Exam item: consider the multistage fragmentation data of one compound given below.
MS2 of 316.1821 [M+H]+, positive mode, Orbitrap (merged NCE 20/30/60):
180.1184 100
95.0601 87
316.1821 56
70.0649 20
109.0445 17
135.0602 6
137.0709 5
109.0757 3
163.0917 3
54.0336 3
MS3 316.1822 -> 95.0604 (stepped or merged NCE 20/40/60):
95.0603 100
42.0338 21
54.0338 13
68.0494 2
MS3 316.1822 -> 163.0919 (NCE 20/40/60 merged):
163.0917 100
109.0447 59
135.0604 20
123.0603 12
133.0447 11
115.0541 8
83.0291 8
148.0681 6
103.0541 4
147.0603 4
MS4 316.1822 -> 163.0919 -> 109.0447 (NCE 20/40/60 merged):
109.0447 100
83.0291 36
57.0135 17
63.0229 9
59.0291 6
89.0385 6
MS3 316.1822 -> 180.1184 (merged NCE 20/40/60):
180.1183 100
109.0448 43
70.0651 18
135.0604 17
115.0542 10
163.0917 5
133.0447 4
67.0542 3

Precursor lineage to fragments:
C18H23FN3O+ -(C13H16FNO)-> C5H7N2+
C18H23FN3O+ -(C7H11N3O)-> C11H12F+ -(C4H6)-> C7H6F+
C18H23FN3O+ -(C7H8N2O)-> C11H15FN+
1. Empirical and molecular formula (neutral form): C18H22FN3O
2. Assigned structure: Cn1cc(CCC(=O)N2CCCC2Cc2cccc(F)c2)cn1
3. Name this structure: 1-{2-[(3-fluorophenyl)methyl]pyrrolidin-1-yl}-3-(1-methyl-1H-pyrazol-4-yl)propan-1-one
